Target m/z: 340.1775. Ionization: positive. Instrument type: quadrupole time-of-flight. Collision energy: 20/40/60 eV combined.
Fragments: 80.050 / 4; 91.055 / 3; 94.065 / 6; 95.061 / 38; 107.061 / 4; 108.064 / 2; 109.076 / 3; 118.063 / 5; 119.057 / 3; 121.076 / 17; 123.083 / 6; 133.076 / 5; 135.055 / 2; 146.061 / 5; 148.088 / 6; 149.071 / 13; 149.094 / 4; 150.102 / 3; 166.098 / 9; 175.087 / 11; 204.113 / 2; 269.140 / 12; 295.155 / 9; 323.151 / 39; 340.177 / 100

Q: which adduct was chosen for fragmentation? [M+H]+
From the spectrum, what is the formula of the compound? C18H21N5O2
Structure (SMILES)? Cn1cc(C2CN(CCOc3cccc(C#N)c3)CC2C(N)=O)cn1
Which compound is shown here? (3R,4S)-1-[2-(3-cyanophenoxy)ethyl]-4-(1-methyl-1H-pyrazol-4-yl)pyrrolidine-3-carboxamide
